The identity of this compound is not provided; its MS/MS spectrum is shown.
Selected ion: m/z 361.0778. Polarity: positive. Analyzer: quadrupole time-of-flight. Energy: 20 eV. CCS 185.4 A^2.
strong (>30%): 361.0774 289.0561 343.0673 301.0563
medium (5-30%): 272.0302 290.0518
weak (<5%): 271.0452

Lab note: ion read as [M+H]+, so M = 361.0778 - 1.0073 = 360.0705 Da.
Formula: C16H13FN4O3S, +3.6 ppm, RDBE 12 (one of 138 candidates at 10 ppm).
Annotated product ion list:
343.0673 C16H12FN4O2S+, loss of water (H2O)
301.0563 C14H10FN4OS+, loss of acetic acid (C2H4O2)
289.0561 C13H10FN4OS+, loss of C3H4O2
272.0302 C13H7FN3OS+, loss of C3H7NO2
Substructures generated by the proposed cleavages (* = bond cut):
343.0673 *C(=O)CCNC(=O)c1nc(-c2cccs2)n(-c2ccc(F)cc2)n1
301.0563 *CNC(=O)c1nc(-c2cccs2)n(-c2ccc(F)cc2)n1
289.0561 *NC(=O)c1nc(-c2cccs2)n(-c2ccc(F)cc2)n1
272.0302 *C(=O)c1nc(-c2cccs2)n(-c2ccc(F)cc2)n1
Verdict: 3-{[1-(4-fluorophenyl)-5-(thiophen-2-yl)-1H-1,2,4-triazol-3-yl]formamido}propanoic acid, formula C16H13FN4O3S, SMILES N(CCC(=O)O)C(=O)c1nc(-c2cccs2)n(-c2ccc(F)cc2)n1.
